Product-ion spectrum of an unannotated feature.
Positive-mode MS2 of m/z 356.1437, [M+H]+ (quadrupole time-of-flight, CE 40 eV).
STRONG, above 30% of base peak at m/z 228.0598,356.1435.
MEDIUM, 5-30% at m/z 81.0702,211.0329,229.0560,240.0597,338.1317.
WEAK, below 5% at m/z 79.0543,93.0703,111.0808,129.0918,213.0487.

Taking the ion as [M+H]+, the neutral mass is 356.1437 - 1.0073 = 355.1364 Da.
Of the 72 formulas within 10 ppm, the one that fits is C19H21N3O2S (+2.7 ppm, RDBE 11).
Key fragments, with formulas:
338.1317 C19H20N3OS+, loss of water (H2O)
240.0597 C13H10N3S+, loss of C6H12O2
228.0598 C12H10N3S+, loss of C7H12O2
211.0329 C12H7N2S+, loss of C7H15NO2
129.0918 C7H13O2+, loss of C12H9N3S
111.0808 C7H11O+, loss of C12H11N3OS
93.0703 C7H9+, loss of C12H13N3O2S
81.0702 C6H9+, loss of C13H13N3O2S
Identified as {4-[({5-phenylthieno[2,3-d]pyrimidin-4-yl}amino)methyl]oxan-4-yl}methanol (C19H21N3O2S); SMILES: OCC1(CNc2ncnc3scc(-c4ccccc4)c23)CCOCC1
